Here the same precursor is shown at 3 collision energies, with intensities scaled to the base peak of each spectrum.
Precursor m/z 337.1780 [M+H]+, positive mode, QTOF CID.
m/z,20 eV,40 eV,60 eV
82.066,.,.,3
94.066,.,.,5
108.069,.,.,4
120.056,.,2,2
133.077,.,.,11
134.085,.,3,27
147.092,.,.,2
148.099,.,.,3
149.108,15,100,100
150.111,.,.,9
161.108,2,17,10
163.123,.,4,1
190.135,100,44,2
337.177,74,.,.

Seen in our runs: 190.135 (C11H16N3+) tops the low-energy scan, 149.108 (C9H13N2+) tops the high-energy scan.
FORMULA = C18H20N6O
SMILES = Cn1c(C2CC2)nc2c1CCN(Cc1nc(-c3ccccn3)no1)C2
NAME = 2-[5-({2-cyclopropyl-1-methyl-1H,4H,5H,6H,7H-imidazo[4,5-c]pyridin-5-yl}methyl)-1,2,4-oxadiazol-3-yl]pyridine
